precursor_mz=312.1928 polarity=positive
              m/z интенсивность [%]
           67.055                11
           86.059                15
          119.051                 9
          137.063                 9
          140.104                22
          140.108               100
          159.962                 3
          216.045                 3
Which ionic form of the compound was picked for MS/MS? [M+Na]+
Formulas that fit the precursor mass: C13H28ClN5 (+0.9 ppm), C18H27NO2 (-2.1 ppm), C11H24FN7O (+3.3 ppm), C15H28FNO3 (-6.0 ppm), C16H26F3N (+6.4 ppm); 7 CHNOPSFCl formulas within 10 ppm
What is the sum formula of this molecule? C18H27NO2
Degrees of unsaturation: 6
Which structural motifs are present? amide, benzene ring
Compound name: 3-methyl-N-{[4-(2-methylphenyl)oxan-4-yl]methyl}butanamide
Top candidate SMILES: Cc1ccccc1C1(CNC(=O)CC(C)C)CCOCC1
Instrument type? Bruker timsTOF Pro 2
Which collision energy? 40 eV
Collision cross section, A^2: 177.3
